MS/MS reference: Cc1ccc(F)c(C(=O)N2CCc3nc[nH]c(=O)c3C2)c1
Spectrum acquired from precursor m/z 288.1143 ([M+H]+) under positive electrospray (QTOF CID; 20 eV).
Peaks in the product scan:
+ [<5%]: 80.0501 | ++ [5-30%]: 123.0561, 154.0671 [C8H9FNO+] | +++ [>30%]: 108.0452, 135.0562, 137.0407 [C8H6FO+], 288.1149 [C15H15FN3O2+]
CCS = 167.8
